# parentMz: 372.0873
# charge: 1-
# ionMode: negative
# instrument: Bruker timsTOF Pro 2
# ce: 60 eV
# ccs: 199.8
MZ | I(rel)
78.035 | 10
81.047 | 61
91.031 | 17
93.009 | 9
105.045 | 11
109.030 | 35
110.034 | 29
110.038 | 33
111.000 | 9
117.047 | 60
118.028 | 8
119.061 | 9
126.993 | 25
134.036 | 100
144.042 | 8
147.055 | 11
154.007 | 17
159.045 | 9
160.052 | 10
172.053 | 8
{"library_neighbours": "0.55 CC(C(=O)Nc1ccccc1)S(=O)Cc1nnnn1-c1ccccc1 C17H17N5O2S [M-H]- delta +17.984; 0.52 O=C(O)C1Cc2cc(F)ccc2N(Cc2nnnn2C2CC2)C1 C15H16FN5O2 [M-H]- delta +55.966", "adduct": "[M-H]-", "formula": "C17H16ClN5O3", "smiles": "COc1ccc(Cl)cc1CNC(=O)c1cnn(-c2ccc(=O)[nH]n2)c1C", "name": "N-[(5-chloro-2-methoxyphenyl)methyl]-5-methyl-1-(6-oxo-1,6-dihydropyridazin-3-yl)-1H-pyrazole-4-carboxamide"}
